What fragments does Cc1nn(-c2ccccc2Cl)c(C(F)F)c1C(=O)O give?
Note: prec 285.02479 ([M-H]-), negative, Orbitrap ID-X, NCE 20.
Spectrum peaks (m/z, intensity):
Dominant, 30-100%	241.03430 [C11H8ClF2N2-]; 221.02809 [C11H7ClFN2-]
Intermediate, 5-30%	285.02416 [C12H8ClF2N2O2-]; 180.00168; 131.04223 [C5H5F2N2-]; 126.99517
Minor, 0-5%	50.00316
